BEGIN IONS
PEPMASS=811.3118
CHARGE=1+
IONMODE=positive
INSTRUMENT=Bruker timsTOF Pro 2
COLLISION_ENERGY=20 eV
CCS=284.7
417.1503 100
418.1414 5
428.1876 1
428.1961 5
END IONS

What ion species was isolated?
[2M+Na]+
Neutral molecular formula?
C22H20F2N4O
Precursor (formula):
C44H40F4N8NaO2+
